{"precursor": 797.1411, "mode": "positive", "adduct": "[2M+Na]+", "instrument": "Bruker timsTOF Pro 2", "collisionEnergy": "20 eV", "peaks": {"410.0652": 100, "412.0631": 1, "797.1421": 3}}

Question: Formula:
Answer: C17H16F3NO4S
